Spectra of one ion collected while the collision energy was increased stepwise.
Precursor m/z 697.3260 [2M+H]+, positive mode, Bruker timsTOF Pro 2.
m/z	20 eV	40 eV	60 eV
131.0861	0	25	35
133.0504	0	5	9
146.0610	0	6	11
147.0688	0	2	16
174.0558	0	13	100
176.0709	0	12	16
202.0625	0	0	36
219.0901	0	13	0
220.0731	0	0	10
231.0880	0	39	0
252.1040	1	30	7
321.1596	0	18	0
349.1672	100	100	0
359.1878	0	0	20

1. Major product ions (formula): 349.1672 C20H21N4O2+; 231.0880 C11H11N4O2+; 202.0625 C10H8N3O2+; 147.0688 C7H7N4+; 146.0610 C9H8NO+; 131.0861 C10H11+
2. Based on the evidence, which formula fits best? C20H20N4O2
3. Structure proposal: COc1cccc(-n2cc(C(=O)N3CCC3Cc3ccccc3)nn2)c1
